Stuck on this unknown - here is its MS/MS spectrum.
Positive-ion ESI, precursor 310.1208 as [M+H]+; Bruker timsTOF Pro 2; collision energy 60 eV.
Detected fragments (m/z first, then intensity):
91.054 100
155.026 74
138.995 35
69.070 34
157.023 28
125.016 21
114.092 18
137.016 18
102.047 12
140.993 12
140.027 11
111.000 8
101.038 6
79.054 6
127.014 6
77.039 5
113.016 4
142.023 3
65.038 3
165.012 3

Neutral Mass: 309.1132
Precursor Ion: C16H21ClNO3+
Fragments: 155.026 C8H8ClO+, 125.016 C7H6Cl+, 114.092 C6H12NO+, 91.054 C7H7+, 69.070 C5H9+
Diagnostic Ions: 125.016 = chlorobenzyl, 91.054 = benzyl/tropylium, 77.039 = phenyl
Formula: C16H20ClNO3
Rdbe: 7
Groups: ester, amide, methoxy, benzene ring, aryl chloride
Smiles: COC(=O)CC(NC(=O)C1CCCC1)c1ccc(Cl)cc1
